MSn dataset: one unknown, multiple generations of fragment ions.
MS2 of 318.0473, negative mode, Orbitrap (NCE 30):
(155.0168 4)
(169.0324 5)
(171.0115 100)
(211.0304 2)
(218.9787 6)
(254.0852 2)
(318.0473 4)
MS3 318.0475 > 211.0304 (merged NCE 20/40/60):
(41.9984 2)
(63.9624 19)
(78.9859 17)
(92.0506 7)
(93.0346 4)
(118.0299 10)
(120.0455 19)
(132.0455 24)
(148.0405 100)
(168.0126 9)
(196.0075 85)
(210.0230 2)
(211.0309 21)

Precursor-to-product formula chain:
C12H16NO5S2- -(C3H7O2S)-> C9H9NO3S-
Adduct	[M-H]-
Formula	C12H17NO5S2
Smiles	c1cc(S(C)(=O)=O)ccc1S(=O)(=O)NC1(CO)CCC1
